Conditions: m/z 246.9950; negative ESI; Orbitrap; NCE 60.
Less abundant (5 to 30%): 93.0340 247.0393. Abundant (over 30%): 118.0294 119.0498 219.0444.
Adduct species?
[M+Cl]-
What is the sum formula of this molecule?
C8H8N2O3S
